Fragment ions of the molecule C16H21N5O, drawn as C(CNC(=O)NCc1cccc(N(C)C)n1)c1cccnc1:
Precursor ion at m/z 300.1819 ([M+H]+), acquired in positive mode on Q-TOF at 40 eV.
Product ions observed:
peaks = {94.0660: (22, "C6H8N+"), 106.0657: (40, "C7H8N+"), 120.0687: (6, "C7H8N2+"), 135.0921: (100, "C8H11N2+"), 149.0717: (4, "C8H9N2O+"), 152.1190: (5, "C8H14N3+"), 178.0981: (10, "C9H12N3O+")}
